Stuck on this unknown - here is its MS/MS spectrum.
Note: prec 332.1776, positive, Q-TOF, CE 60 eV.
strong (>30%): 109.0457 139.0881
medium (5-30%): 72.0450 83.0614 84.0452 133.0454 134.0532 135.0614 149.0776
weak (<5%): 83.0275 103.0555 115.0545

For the [M+H]+ case the neutral comes to 332.1776 - 1.0073 = 331.1703 Da.
Formula: C18H22FN3O2, +2.2 ppm, RDBE 9 (one of 36 candidates at 10 ppm).
Fragment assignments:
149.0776 C10H10F+, loss of C8H13N3O2
135.0614 C9H8F+, loss of C9H15N3O2
134.0532 C9H7F+, loss of C9H16N3O2
133.0454 C9H6F+, loss of C9H17N3O2
109.0457 C7H6F+, loss of C11H17N3O2; fluorobenzyl
83.0614 C4H7N2+, loss of C14H16FNO2
72.0450 C3H6NO+, loss of C15H17FN2O
This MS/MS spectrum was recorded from CCc1nc(C(C)(C)NC(=O)C2CCC2c2ccc(F)cc2)no1, which has the formula C18H22FN3O2.
